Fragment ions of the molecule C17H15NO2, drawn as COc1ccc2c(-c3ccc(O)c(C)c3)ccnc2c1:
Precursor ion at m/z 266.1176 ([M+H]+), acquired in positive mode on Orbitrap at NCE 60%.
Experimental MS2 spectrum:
(266.1179, 13.8) (C17H16NO2+)
(251.0944, 2.4) (C16H13NO2+)
(223.0994, 100.0) (C15H13NO+)
(222.0918, 6.3) (C15H12NO+)
